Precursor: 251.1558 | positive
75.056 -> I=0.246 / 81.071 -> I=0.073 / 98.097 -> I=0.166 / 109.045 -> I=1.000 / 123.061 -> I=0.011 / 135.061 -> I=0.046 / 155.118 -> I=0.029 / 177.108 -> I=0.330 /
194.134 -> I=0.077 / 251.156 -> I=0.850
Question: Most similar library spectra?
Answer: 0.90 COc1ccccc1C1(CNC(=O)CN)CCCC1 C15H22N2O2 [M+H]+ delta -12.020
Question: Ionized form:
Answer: [M+H]+
Question: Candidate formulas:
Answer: C14H19FN2O (+1.5 ppm), C12H24FO2P (-5.1 ppm), C17H18N2 (+6.1 ppm), C7H16F2N8 (+7.7 ppm), C9H22N4O2S (+8.7 ppm); 9 CHNOPSFCl formulas within 10 ppm
Question: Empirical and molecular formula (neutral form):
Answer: C14H19FN2O
Question: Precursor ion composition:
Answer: C14H20FN2O+
Question: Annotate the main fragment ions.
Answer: 194.134 C12H17FN+, 177.108 C12H14F+, 109.045 C7H6F+, 98.097 C6H12N+, 75.056 C2H7N2O+
Question: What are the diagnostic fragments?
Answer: 109.045 = fluorobenzyl
Question: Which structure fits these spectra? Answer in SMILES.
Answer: CNC(=O)NCC1(c2ccc(F)cc2)CCCC1
Question: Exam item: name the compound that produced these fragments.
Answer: 1-{[1-(4-fluorophenyl)cyclopentyl]methyl}-3-methylurea
Question: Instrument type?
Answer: Bruker timsTOF Pro 2
Question: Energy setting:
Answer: 20 eV
Question: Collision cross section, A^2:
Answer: 156.7
